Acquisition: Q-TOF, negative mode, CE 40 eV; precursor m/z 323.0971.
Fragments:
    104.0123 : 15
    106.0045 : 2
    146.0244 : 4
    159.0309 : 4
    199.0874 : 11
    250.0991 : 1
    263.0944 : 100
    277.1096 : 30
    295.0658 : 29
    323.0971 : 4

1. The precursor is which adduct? [M-H]-
2. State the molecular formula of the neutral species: C17H16N4OS
3. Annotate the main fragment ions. 295.0658 C15H11N4OS-; 277.1096 C16H13N4O-; 263.0944 C15H11N4O-; 159.0309 C7H3N4O-; 146.0244 C6H2N4O-
4. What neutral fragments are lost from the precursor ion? C2H4 (ethylene) to 295.0658
5. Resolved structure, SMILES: N#Cc1c(NC(=O)c2ccc3c(c2)CCCC3)nc2n1CCS2
